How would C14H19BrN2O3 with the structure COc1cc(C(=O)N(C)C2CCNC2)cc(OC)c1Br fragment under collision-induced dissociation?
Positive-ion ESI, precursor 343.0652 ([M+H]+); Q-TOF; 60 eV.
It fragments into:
75.024 <5> 77.039 <14> 78.047 <21> 79.055 <5> 91.056 <4> 93.034 <9> 108.058 <28> 128.934 <7> 146.945 <19> 154.950 <93> 156.929 <45> 169.937 <50> 171.953 <4> 182.956 <5> 184.924 <100> 186.976 <20> 199.948 <81> 214.971 <18> 242.966 <10>
CCS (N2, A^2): 178.9
